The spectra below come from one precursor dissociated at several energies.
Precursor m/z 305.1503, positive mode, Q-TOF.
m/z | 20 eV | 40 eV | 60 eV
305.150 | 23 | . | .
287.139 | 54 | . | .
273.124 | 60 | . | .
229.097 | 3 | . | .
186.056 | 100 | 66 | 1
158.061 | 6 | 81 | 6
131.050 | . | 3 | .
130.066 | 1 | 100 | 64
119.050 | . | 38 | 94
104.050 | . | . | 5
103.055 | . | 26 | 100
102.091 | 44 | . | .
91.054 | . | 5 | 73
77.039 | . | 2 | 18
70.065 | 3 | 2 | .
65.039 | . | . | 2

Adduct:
[M+H]+
What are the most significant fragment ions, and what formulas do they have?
287.139 C16H19N2O3+, 273.124 C15H17N2O3+, 186.056 C11H8NO2+, 158.061 C10H8NO+, 130.066 C9H8N+, 102.091 C5H12NO+, 91.054 C7H7+, 77.039 C6H5+
Give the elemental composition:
C16H20N2O4
Predicted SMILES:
COCC(O)CN(C)C(=O)c1ncoc1-c1ccc(C)cc1
